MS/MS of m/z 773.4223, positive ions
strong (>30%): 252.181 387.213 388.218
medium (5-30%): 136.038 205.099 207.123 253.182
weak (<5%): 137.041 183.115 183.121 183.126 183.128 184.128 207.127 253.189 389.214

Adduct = [2M+H]+
Formula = C19H26N6O3
Smiles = Cc1ccnc(O)c1C(=O)N1CCC(N(C)Cc2cc(=O)[nH]c(N(C)C)n2)C1
Instrument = Bruker timsTOF Pro 2
Collision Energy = 60 eV
Ccs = 263.4
